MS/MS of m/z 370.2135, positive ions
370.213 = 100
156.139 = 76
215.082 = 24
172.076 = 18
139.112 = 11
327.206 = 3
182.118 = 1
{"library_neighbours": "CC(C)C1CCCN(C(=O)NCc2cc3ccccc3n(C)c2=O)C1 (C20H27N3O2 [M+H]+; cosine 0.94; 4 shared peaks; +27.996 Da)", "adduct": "[M+H]+", "candidate_formulas": "C18H34ClF2NS (-1.7 ppm), C21H27N3O3 (+2.7 ppm), C13H31N5O5S (+4.4 ppm), C14H32FN5OS2 (+8.1 ppm); 44 CHNOPSFCl formulas within 10 ppm", "formula": "C21H27N3O3", "rdbe": "10", "groups": "urea, benzene ring, pyridine", "smiles": "Cn1c(=O)c(CNC(=O)N2CC(C)(C)C2C2CCCO2)cc2ccccc21", "name": "3,3-dimethyl-N-[(1-methyl-2-oxo-1,2-dihydroquinolin-3-yl)methyl]-2-(oxolan-2-yl)azetidine-1-carboxamide", "instrument": "Bruker timsTOF Pro 2", "collision_energy": "20 eV", "ccs": "191.5"}
